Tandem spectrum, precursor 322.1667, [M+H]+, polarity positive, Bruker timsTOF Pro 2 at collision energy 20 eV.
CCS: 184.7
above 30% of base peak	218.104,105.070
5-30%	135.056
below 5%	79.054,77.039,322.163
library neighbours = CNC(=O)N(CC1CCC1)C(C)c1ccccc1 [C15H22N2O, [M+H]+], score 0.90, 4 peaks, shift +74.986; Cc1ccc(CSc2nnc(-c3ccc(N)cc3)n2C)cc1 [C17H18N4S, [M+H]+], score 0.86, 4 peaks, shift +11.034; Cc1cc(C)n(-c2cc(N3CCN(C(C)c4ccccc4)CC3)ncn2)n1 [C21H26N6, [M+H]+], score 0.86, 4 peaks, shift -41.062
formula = C18H19N5O
precursor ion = C18H20N5O+
fragments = 218.104 C10H12N5O+, 135.056 C7H7N2O+, 105.070 C8H9+
groups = amide, benzene ring, pyrazole
smiles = CC(c1ccccc1)n1cc(NC(=O)c2c[nH]nc2C2CC2)cn1
